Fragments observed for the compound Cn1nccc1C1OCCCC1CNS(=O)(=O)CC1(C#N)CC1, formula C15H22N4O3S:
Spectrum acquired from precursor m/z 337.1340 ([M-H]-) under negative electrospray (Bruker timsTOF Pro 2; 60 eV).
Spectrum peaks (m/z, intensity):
high [> 30 %]: 63.963 64.970 91.981 | mid [5–30 %]: 78.973 81.046 95.051 119.016 135.093 | low [≤ 5 %]: 79.981 81.035 105.046 118.065 132.011 159.026 162.103 240.082
CCS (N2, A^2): 179.3
